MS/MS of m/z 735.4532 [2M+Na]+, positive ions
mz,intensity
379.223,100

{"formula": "C19H28N6O", "instrument": "Bruker timsTOF Pro 2", "collision_energy": "40 eV", "ccs": "271.0"}
